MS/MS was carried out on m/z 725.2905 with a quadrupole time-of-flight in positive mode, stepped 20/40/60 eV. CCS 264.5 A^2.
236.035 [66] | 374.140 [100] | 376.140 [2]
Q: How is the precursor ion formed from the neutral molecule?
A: [2M+Na]+
Q: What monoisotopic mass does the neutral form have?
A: 351.1504
Q: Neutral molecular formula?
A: C18H25NO4S
Q: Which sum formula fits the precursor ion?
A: C36H50N2NaO8S2+
Q: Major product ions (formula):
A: 374.140 C18H25NNaO4S+; 236.035 C9H11NNaO3S+
Q: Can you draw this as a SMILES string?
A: COCc1ccccc1S(=O)(=O)N1CC2(CCOCC2)C1C1CC1
